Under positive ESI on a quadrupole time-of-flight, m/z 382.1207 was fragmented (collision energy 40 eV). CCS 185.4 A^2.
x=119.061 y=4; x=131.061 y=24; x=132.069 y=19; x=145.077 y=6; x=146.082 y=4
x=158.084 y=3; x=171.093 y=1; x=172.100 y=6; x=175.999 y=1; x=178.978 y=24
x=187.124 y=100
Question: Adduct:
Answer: [M+H]+
Question: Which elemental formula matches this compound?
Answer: C18H18F3N3OS
Question: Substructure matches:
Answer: amide, benzene ring, thiophene, imidazole, trifluoromethyl
Question: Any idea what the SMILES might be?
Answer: CCC(C)C(NC(=O)c1cscc1C(F)(F)F)c1nc2ccccc2[nH]1
